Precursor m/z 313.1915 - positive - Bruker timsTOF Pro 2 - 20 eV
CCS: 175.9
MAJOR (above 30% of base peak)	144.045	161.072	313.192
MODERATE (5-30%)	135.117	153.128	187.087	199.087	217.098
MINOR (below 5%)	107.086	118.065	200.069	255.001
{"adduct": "[M+H]+", "formula": "C19H24N2O2", "fragments": "217.098 C12H13N2O2+; 199.087 C12H11N2O+; 187.087 C11H11N2O+; 161.072 C9H9N2O+; 153.128 C10H17O+; 144.045 C9H6NO+; 135.117 C10H15+; 118.065 C8H8N+", "name": "N-{1-oxaspiro[5.5]undecan-4-yl}-1H-indole-4-carboxamide", "smiles": "O=C(NC1CCOC2(CCCCC2)C1)c1cccc2[nH]ccc12"}
